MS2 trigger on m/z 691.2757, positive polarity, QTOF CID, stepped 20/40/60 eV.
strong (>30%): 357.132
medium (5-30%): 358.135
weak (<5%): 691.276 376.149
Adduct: [2M+Na]+
Formula: C19H18N4O2
